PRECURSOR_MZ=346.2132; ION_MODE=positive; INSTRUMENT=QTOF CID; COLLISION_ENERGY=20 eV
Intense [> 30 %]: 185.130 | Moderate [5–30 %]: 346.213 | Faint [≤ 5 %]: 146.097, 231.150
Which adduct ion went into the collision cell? [M+H]+. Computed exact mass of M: 345.2052. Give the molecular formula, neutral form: C19H27N3O3. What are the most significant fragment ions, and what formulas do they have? 231.150 C14H19N2O+; 185.130 C9H17N2O2+. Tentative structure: C1Cc2ccccc2N(C(=O)C(C)N(C)CC(=O)N2CCOCC2)C1.
